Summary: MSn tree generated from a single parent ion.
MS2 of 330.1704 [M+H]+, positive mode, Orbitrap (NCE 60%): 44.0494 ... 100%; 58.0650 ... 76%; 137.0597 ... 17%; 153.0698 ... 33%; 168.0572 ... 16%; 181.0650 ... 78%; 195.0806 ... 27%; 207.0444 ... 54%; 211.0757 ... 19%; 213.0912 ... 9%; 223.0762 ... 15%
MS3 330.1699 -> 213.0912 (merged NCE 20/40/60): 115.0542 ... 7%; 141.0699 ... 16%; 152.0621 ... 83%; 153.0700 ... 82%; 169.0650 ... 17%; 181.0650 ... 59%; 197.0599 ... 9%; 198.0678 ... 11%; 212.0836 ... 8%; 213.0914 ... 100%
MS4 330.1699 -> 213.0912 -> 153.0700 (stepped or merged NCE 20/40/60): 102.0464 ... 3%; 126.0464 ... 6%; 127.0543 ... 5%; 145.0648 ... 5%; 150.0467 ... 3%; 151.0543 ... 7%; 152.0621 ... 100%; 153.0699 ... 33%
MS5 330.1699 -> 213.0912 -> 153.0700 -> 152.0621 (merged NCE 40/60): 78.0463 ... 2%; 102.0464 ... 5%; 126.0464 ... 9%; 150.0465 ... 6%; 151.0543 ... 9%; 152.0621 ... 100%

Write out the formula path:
C19H24NO4+ -(C5H11NO2)-> C14H13O2+ -(C2H4O2)-> C12H9+ -(H)-> C12H8+
Composition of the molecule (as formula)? C19H23NO4
Class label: Alkaloids and derivatives > Morphinans
What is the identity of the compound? Sinomenine
Proposed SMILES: COC1=CC2C3Cc4ccc(OC)c(O)c4C2(CCN3C)CC1=O
